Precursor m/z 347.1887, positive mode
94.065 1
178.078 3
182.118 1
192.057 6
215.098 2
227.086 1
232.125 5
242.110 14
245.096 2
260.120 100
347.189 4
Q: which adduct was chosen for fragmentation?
[M+H]+
If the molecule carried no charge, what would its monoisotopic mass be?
346.1805
Predicted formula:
C18H23FN4O2
MS2 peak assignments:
260.120 C14H15FN3O+, 242.110 C14H13FN3+, 232.125 C13H15FN3+
Proposed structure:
CC1CN(c2nc3c(F)cccc3n2C)CC1C(=O)N1CCOCC1
Instrument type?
Bruker timsTOF Pro 2
Which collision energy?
40 eV
Collision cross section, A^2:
178.8
